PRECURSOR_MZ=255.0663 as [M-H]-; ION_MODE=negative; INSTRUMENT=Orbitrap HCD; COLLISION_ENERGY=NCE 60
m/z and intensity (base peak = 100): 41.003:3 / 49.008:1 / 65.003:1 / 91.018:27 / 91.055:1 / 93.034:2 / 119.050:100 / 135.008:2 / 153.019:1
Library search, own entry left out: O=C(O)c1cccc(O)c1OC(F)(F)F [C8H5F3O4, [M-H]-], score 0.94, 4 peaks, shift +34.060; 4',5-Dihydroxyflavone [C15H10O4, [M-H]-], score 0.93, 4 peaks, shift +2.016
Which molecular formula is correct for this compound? C15H12O4
Assign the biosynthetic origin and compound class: Shikimates and Phenylpropanoids; Flavonoids
Predicted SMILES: O=C1CC(c2ccc(O)cc2)Oc2cc(O)ccc21
Name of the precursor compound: Liquiritigenin
Most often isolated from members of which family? Fabaceae
